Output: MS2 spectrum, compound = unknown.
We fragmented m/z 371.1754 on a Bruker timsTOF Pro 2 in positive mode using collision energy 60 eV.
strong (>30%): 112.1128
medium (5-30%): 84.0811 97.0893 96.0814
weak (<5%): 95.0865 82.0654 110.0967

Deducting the [M+H]+ adduct from the precursor gives 371.1754 - 1.0073 = 370.1681 Da.
Elemental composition C16H26N4O4S (+1.7 ppm, RDBE 6), picked from 72 formulas within 10 ppm.
Fragment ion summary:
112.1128 C7H14N+, loss of C9H13N3O4S
97.0893 C6H11N+, loss of C10H16N3O4S
96.0814 C6H10N+, loss of C10H17N3O4S
95.0865 C7H11+, loss of C9H16N4O4S
84.0811 C5H10N+, loss of C11H17N3O4S; tetrahydropyridinium (piperidine type)
Observed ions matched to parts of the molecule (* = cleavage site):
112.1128 *C1NCCCC1(C)C
Verdict: CC1(C)CCCNC1C(=O)N1CCN(S(=O)(=O)Cc2ccon2)CC1 (formula C16H26N4O4S).
